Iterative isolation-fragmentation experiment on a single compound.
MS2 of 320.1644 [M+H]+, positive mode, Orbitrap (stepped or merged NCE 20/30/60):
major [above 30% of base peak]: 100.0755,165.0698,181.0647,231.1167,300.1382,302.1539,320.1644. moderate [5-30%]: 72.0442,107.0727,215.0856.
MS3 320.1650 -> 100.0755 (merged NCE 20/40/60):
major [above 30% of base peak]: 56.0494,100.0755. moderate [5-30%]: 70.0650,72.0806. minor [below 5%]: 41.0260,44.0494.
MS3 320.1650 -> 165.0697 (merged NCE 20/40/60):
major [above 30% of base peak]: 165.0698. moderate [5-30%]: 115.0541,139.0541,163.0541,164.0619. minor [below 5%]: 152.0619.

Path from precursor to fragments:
C21H22NO2+ -(C16H12O)-> C5H10NO+
C21H22NO2+ -(C8H13NO2)-> C13H9+
What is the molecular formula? C21H21NO2
Canonical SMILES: OC1(CC#CCN2CCOCC2)c2ccccc2-c2ccccc21
